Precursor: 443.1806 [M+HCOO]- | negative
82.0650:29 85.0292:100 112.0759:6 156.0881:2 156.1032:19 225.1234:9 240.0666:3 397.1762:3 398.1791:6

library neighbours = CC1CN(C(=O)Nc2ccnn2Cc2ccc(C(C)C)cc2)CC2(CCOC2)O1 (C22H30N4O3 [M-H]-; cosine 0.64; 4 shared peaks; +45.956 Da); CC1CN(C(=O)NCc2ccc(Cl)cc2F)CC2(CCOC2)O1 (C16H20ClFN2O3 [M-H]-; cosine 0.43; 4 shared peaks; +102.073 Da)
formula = C20H25F3N2O3
groups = urea; benzene ring; morpholine; trifluoromethyl
smiles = CC1CN(C(=O)NC2CC(c3cccc(C(F)(F)F)c3)C2)CC2(CCOC2)O1
instrument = Bruker timsTOF Pro 2
collision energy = 40 eV
ccs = 219.9
